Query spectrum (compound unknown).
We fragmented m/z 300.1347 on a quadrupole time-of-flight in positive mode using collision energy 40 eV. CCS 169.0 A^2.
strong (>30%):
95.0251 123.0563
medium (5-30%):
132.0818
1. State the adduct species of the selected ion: [M+H]+
2. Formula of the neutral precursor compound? C16H17N3O3
3. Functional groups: carboxylic acid, amide, benzene ring, pyrazole
4. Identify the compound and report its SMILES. CCn1cc(C(=O)N2CCc3ccccc3C2C(=O)O)cn1
